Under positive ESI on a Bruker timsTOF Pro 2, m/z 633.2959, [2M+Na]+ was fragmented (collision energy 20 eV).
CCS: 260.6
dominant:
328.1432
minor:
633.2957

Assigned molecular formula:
C19H19N3O
What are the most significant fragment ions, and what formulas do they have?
328.1432 C19H19N3NaO+
